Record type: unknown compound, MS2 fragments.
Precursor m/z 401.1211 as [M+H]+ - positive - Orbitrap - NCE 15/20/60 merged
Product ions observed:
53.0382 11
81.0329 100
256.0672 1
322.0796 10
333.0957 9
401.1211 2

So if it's [M+H]+, the molecule itself is 401.1211 - 1.0073 = 400.1138 Da.
96 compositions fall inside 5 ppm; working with C20H15F3N4O2 (-2.2 ppm; RDBE 14).
Working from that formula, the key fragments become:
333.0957 C16H12F3N4O+, loss of C4H4O
81.0329 C5H5O+, loss of C15H11F3N4O
53.0382 C4H5+, loss of C16H11F3N4O2
Substructure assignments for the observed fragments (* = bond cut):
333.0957 *CNC(=O)c1cc2nc(-c3ccc(C)cc3)cc(C(F)(F)F)n2n1
81.0329 *Cc1ccco1
Everything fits Cc1ccc(-c2cc(C(F)(F)F)n3nc(C(=O)NCc4ccco4)cc3n2)cc1, a C20H15F3N4O2 molecule.
